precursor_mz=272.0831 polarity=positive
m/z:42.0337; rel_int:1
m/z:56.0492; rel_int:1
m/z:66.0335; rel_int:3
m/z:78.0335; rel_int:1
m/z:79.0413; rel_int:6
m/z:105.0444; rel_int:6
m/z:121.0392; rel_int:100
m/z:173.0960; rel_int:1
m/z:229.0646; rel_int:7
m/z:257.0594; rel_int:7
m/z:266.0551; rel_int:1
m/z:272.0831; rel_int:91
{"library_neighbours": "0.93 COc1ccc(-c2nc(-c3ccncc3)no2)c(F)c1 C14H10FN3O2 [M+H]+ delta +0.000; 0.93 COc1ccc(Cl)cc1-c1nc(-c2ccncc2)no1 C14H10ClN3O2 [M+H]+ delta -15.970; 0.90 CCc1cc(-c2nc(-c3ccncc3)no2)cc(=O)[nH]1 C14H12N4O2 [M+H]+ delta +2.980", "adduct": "[M+H]+", "neutral_mass": "271.0757", "formula": "C14H10FN3O2", "smiles": "COc1cccc(-c2nc(-c3ccncc3)no2)c1F", "instrument": "Orbitrap ID-X", "collision_energy": "stepped or merged NCE 20/45/60"}
